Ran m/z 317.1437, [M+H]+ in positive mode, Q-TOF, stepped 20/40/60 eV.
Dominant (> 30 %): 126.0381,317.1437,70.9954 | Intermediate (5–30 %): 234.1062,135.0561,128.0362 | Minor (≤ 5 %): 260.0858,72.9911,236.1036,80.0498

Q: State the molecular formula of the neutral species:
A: C16H20N4OS
Q: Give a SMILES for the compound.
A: C=CCNC(=O)c1ccc(N(C)Cc2csc(CC)n2)nc1
